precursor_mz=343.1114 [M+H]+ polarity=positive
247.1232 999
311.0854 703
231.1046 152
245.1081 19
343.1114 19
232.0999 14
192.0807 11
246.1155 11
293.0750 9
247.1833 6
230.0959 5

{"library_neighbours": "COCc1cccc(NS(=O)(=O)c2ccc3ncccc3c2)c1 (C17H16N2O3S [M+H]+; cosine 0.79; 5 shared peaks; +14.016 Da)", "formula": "C18H18N2O3S", "neutral_losses": "CH4O (methanol) to 311.0854", "groups": "methoxy; aniline nitrogen; sulfonamide; benzene ring; pyridine", "smiles": "COCc1ccccc1NS(=O)(=O)c1cccc2cc(C)cnc12", "instrument": "Orbitrap ID-X", "collision_energy": "20% (normalized)"}
